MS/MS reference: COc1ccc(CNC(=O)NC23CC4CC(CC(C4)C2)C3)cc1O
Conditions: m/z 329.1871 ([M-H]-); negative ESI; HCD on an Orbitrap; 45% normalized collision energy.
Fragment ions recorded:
s [over 30%]: 137.048 [C7H7NO2-]; 314.163 [C18H22N2O3-]. m [5 to 30%]: 41.998 [CNO-]; 121.029 [C7H5O2-]; 152.071 [C8H10NO2-]; 193.134 [C11H17N2O-]; 329.187 [C19H25N2O3-]. w [up to 5%]: 108.021 [C6H4O2-]; 136.040 [C7H6NO2-]; 271.157 [C17H21NO2-].
